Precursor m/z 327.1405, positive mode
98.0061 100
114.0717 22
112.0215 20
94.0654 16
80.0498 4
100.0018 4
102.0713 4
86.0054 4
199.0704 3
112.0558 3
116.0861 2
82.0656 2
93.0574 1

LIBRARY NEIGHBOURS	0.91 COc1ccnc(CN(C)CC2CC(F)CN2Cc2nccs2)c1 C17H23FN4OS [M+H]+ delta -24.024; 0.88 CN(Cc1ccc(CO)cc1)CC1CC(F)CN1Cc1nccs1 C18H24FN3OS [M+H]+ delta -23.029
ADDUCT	[M+H]+
FORMULA	C13H19FN6OS
SMILES	FC1CC(CN(C)Cc2nc(=O)[nH][nH]2)N(Cc2nccs2)C1
INSTRUMENT	Bruker timsTOF Pro 2
COLLISION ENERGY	60 eV
CCS	168.9
